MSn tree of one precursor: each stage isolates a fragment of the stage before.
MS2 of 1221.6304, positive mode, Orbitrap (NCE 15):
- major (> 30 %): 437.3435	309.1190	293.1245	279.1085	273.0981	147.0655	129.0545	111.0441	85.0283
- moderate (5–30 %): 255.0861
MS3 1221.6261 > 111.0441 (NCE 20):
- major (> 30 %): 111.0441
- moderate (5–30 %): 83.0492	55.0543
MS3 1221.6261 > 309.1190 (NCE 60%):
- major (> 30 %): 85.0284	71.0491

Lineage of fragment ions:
C59H97O26+ -(C53H90O24)-> C6H7O2+
C59H97O26+ -(C47H76O17)-> C12H21O9+
Adduct: [M+H]+
Formula: C59H96O26
Np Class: Terpenoids; Triterpenoids; Lupane triterpenoids
Smiles: C=C(C)C1CCC2(C(=O)OC3OC(COC4OC(CO)C(OC5OC(C)C(O)C(O)C5O)C(O)C4O)C(O)C(O)C3O)CCC3(C)C(CCC4C5(C)CCC(OC6OCC(O)C(O)C6OC6OC(C)C(O)C(O)C6O)C(C)(CO)C5CCC43C)C12
Name: Anemoside B4
